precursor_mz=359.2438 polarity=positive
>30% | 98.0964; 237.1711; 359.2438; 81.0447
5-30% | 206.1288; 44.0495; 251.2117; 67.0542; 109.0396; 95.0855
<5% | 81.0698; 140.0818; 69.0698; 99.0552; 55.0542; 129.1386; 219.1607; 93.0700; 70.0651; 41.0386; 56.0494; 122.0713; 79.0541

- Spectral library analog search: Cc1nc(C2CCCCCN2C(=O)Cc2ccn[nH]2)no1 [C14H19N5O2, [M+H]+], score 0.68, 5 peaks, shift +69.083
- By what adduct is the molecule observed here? [M+H]+
- Candidate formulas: C20H38OS2 (+0.3 ppm), C20H30N4O2 (-1.0 ppm), C15H31ClN8 (+1.4 ppm); 13 CHNOPSFCl formulas within 5 ppm
- Give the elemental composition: C20H30N4O2
- Assigned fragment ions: 237.1711 C12H21N4O+; 98.0964 C6H12N+; 81.0447 C4H5N2+
- rdbe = 8
- What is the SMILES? CN(C(=O)C1CC2(CCC2)C1)C1CCCN(C(=O)Cc2ccn[nH]2)CC1
- Instrument: Orbitrap ID-X, MSn scans merged into one pseudo-MS2
- CE: stepped or merged NCE 20/30/40/60
